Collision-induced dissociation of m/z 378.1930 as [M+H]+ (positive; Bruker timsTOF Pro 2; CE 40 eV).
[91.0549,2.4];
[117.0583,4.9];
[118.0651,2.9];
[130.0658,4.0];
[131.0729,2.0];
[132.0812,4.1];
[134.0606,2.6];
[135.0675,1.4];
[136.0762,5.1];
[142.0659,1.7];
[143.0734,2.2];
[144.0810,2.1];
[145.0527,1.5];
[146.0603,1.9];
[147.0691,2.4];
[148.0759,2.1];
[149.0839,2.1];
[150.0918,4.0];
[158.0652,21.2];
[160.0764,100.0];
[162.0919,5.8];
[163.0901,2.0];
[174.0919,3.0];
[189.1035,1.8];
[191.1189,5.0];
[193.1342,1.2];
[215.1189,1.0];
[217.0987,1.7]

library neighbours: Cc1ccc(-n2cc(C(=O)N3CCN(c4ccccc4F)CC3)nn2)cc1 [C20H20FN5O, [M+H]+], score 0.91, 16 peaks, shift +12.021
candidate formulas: C15H29Cl2N7 (-1.1 ppm), C21H23N5O2 (+1.5 ppm), C13H24F5N5O2 (+1.9 ppm), C13H30ClF2N5OS (+7.8 ppm); 61 CHNOPSFCl formulas within 10 ppm
formula: C21H23N5O2
smiles: COc1cccc(N2CCN(C(=O)c3cn(-c4ccc(C)cc4)nn3)CC2)c1
